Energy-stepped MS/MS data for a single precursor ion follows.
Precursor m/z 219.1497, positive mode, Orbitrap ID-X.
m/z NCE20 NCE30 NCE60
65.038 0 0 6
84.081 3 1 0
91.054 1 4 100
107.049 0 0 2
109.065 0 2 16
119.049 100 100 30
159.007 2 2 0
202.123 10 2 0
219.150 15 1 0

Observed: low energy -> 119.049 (C8H7O+) base peak; high energy -> 91.054 (C7H7+) base peak.
ADDUCT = [M+H]+
FRAGMENTS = 119.049 C8H7O+; 91.054 C7H7+
FORMULA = C13H18N2O
SMILES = Cc1ccccc1C(=O)N1CCC(N)CC1
NAME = 1-(2-METHYLBENZOYL)PIPERIDIN-4-AMINE
